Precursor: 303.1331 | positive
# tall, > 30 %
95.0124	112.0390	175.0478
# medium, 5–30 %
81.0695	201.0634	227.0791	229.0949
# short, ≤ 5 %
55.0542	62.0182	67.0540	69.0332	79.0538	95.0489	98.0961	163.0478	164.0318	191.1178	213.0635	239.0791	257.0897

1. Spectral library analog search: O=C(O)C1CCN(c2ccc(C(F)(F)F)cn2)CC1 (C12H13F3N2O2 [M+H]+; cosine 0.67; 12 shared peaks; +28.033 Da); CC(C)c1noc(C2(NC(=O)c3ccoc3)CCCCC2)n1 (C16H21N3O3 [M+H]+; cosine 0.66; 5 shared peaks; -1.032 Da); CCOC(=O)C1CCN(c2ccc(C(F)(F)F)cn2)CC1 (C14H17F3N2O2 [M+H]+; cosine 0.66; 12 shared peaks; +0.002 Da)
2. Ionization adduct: [M+H]+
3. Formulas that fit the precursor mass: C16H18N2O4 (-2.8 ppm), C7H17F3N8S (+3.1 ppm), C16H24ClFS (-4.3 ppm); 17 CHNOPSFCl formulas within 5 ppm
4. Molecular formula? C16H18N2O4
5. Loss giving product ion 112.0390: C11H13NO2
6. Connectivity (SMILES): c1ccoc1C(=O)NC1CCCCC1NC(=O)c1ccco1
7. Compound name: N-[2-(2-furoylamino)cyclohexyl]-2-furamide
8. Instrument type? Orbitrap ID-X
9. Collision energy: NCE 60
